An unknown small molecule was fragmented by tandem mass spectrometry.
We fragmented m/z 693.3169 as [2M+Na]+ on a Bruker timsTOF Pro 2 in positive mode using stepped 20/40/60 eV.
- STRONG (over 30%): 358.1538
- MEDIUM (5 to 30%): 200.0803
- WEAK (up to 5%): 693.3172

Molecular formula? C20H21N3O2
What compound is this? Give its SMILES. N#CCCCOc1cccnc1NC(=O)Cc1ccc2c(c1)CCC2
